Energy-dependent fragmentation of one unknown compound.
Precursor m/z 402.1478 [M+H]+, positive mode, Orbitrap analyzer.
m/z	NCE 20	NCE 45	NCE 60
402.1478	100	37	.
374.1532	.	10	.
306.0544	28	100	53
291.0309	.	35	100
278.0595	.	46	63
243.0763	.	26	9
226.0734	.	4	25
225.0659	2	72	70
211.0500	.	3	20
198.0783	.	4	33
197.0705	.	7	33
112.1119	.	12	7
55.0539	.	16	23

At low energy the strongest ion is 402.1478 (C20H24N3O4S+), but at high energy 291.0309 (C12H9N3O4S+) outgrows it.
{"fragments": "374.1532 C19H24N3O3S+, 306.0544 C13H12N3O4S+, 291.0309 C12H9N3O4S+, 278.0595 C12H12N3O3S+, 226.0734 C13H10N2O2+, 225.0659 C13H9N2O2+, 211.0500 C12H7N2O2+, 197.0705 C12H9N2O+", "formula": "C20H23N3O4S", "smiles": "CN1C(=O)c2cc(S(=O)(=O)NC3CCCCCC3)ccc2Oc2cccnc21"}
